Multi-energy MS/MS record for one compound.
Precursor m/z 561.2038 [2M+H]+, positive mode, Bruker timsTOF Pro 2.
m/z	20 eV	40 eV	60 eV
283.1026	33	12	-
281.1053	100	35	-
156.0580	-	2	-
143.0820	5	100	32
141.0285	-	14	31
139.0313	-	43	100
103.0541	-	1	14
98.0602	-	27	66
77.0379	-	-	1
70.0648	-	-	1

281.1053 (C14H18ClN2O2+) dominates at low energy and 139.0313 (C8H8Cl+) at high energy.
- Interpreted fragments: 281.1053 C14H18ClN2O2+; 143.0820 C6H11N2O2+; 139.0313 C8H8Cl+; 103.0541 C8H7+; 98.0602 C5H8NO+
- Deduce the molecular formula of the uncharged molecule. C14H17ClN2O2
- Elucidated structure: CC(NC(=O)C1CCCC(=O)N1)c1ccccc1Cl
- Any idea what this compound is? (2R)-N-[(1S)-1-(2-chlorophenyl)ethyl]-6-oxopiperidine-2-carboxamide
